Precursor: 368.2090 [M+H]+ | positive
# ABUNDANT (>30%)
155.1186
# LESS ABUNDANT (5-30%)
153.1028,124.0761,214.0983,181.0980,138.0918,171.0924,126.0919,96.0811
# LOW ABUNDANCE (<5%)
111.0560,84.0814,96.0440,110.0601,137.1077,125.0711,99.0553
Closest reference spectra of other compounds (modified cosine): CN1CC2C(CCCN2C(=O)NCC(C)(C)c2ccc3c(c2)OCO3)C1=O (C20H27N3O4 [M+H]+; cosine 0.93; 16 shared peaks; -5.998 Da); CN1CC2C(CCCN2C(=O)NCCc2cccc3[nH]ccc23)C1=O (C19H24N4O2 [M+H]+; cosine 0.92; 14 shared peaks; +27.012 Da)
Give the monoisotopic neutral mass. 367.2008
Deduce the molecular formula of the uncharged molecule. C20H25N5O2
Annotated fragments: 155.1186 C8H15N2O+, 153.1028 C8H13N2O+, 124.0761 C7H10NO+
Anyone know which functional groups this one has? lactam; urea; benzene ring; piperidine; pyrazole
In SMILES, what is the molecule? CN1CC2C(CCCN2C(=O)NCCc2ccc(-n3cccn3)cc2)C1=O
MS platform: Bruker timsTOF Pro 2
Which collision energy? 40 eV
Collision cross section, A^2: 175.6
